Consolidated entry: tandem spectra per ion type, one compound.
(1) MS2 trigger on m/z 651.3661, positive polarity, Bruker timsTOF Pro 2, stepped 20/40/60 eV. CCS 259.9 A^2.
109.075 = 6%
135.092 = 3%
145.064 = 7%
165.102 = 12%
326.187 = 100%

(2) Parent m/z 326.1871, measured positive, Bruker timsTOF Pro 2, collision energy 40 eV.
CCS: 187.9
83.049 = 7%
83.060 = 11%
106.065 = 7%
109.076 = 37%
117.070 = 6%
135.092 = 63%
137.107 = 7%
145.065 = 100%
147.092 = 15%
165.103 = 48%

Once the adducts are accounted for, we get 325.1794 from 651.3661 as [2M+H]+, 325.1798 from 326.1871 as [M+H]+.
Proposed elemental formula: C19H23N3O2
Formula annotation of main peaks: from the [2M+H]+ precursor, 326.187 C19H24N3O2+; 165.102 C9H13N2O+; 145.064 C10H9O+; 109.075 C6H9N2+
Predicted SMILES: Cn1cncc1C1CC(NC(=O)c2ccc3c(c2)CCC3)CCO1
